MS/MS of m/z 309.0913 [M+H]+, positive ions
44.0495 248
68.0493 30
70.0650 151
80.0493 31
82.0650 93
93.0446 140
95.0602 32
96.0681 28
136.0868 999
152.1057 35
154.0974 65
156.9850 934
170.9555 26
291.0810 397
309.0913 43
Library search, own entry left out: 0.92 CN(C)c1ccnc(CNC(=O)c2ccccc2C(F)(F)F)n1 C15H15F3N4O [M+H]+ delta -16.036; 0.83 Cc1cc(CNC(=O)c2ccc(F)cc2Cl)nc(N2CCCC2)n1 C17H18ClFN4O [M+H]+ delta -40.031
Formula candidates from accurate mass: C14H14ClFN4O (0.0 ppm), C11H17FN2O5S (-0.6 ppm), C14H13F5O2 (+1.5 ppm), C14H16N2O4S (+3.1 ppm), C11H15ClF2N4O2 (-3.7 ppm); 31 CHNOPSFCl formulas within 5 ppm
What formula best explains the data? C14H14ClFN4O
Functional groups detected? amide; benzene ring; pyrimidine; aryl fluoride; aryl chloride
Report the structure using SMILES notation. CN(C)c1ccnc(CNC(=O)c2c(F)cccc2Cl)n1
MS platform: Orbitrap ID-X
CE: 45% (normalized)
